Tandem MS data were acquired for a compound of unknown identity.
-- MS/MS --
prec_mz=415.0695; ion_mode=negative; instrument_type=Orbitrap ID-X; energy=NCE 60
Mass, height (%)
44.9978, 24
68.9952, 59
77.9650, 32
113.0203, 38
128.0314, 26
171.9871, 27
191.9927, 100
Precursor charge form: [M+Cl]-. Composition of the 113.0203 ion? C6H3F2-. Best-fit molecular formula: C18H18F2N2O3S. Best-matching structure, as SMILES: O=C(Nc1ccccc1)C1CCN(S(=O)(=O)c2cccc(F)c2F)CC1.
